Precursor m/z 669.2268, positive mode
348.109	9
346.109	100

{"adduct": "[2M+Na]+", "formula": "C16H21NO4S", "instrument": "Bruker timsTOF Pro 2", "collision_energy": "stepped 20/40/60 eV", "ccs": "242.2"}
